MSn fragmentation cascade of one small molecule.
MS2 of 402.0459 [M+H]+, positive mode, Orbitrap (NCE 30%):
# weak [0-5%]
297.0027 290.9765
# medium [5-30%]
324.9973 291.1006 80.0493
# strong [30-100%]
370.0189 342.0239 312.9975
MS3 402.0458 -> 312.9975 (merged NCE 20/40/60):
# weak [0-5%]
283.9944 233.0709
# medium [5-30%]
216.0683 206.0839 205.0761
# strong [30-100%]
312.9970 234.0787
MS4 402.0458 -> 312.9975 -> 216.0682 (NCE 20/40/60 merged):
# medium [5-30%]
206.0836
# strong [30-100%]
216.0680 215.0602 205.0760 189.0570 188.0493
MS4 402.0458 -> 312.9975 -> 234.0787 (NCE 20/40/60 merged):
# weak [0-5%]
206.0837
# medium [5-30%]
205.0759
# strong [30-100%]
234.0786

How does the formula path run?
C18H17BrN3O3+ -(C3H7NO2)-> C15H10BrN2O+ -(Br)-> C15H10N2O+
formula	C18H16BrN3O3
smiles	COC(=O)CCC1N=C(c2ccccn2)c2cc(Br)ccc2NC1=O
